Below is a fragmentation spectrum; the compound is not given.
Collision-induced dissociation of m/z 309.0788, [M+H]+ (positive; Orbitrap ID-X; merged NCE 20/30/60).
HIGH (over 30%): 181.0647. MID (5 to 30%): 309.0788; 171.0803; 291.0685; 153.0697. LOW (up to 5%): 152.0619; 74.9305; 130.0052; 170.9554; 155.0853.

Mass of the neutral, [M+H]+ basis: 309.0788 - 1.0073 = 308.0715 Da
Formula: C18H13ClN2O, -0.4 ppm, RDBE 13 (one of 34 candidates at 5 ppm).
Interpretation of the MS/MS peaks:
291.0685 C18H12ClN2+, loss of water (H2O)
181.0647 C13H9O+, loss of C5H5ClN2
153.0697 C12H9+, loss of C6H5ClN2O
152.0619 C12H8+, loss of C6H6ClN2O
Substructure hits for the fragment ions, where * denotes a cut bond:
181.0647 *C(=O)c1ccc2c3c(cccc13)CC2
153.0697 *c1ccc2c3c(cccc13)CC2
152.0619 *c1ccc2c3c(cccc13)CC2
Confirmed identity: N-(5-chloro-2-pyridinyl)-1,2-dihydro-5-acenaphthylenecarboxamide, C18H13ClN2O, O=C(Nc1ccc(Cl)cn1)c1ccc2c3c(cccc13)CC2
